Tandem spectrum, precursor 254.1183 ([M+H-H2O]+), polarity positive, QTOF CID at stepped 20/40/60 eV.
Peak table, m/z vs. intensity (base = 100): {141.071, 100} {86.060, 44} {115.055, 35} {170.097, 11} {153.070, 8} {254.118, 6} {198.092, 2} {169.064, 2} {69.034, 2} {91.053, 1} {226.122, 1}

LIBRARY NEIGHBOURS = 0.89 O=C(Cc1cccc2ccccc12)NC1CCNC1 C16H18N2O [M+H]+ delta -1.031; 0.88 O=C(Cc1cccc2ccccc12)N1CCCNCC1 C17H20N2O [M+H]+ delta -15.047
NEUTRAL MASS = 271.1208
FORMULA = C16H17NO3
FRAGMENTS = 170.097 C12H12N+, 153.070 C12H9+, 141.071 C11H9+, 86.060 C4H8NO+
GROUPS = carboxylic acid, amide, benzene ring
NAME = 2-methyl-3-[2-(naphthalen-1-yl)acetamido]propanoic acid
SMILES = CC(CNC(=O)Cc1cccc2ccccc12)C(=O)O
